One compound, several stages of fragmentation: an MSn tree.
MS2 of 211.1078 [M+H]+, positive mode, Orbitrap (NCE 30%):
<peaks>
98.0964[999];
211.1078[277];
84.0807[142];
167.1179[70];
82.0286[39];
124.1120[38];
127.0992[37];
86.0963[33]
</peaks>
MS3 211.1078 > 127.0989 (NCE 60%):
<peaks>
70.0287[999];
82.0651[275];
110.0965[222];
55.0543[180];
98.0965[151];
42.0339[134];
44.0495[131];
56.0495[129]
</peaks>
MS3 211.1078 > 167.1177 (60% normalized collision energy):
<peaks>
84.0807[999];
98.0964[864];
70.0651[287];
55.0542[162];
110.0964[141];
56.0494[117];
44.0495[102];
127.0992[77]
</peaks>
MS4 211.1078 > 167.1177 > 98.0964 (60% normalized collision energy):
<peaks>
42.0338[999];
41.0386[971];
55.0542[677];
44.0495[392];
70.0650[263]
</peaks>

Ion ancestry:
C10H15N2O3+ -(CO2)-> C9H15N2O+ -(C3H3NO)-> C6H12N+
Question: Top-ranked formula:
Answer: C10H14N2O3
Question: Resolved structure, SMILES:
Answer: c1(C(=O)O)cc(CN2CCCCC2)on1
